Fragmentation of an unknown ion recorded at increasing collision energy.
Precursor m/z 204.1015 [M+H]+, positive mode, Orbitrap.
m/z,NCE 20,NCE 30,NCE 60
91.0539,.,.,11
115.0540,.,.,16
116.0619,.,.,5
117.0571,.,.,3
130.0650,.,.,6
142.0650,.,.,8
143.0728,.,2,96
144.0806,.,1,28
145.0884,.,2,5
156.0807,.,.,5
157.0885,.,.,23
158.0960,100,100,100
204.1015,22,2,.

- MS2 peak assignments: 158.0960 C11H12N+; 157.0885 C11H11N+; 144.0806 C10H10N+; 143.0728 C10H9N+; 115.0540 C9H7+
- Which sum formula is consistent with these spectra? C12H13NO2
- What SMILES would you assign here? c1cc(C)cc2c(CC(=O)O)c(C)[nH]c12
